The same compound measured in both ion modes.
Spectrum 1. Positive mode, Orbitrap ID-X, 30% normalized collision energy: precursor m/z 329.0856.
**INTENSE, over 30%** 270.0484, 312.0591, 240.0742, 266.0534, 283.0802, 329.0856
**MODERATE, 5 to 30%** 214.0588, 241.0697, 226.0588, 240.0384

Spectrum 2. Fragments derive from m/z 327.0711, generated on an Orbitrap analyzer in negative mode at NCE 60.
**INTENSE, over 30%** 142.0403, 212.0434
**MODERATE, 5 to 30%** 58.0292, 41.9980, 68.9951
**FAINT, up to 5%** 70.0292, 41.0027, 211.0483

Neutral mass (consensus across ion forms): 328.0783 from 329.0856 as [M+H]+, 328.0784 from 327.0711 as [M-H]-
Based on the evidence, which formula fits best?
C13H11F3N4O3
Formula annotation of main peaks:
from the [M+H]+ precursor, 312.0591 C13H9F3N3O3+; 283.0802 C12H10F3N4O+; 270.0484 C11H7F3N3O2+; 266.0534 C12H7F3N3O+; 240.0742 C11H9F3N3+
Predicted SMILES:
NC(=O)CC(Nc1nc(C(F)(F)F)nc2ccccc12)C(=O)O
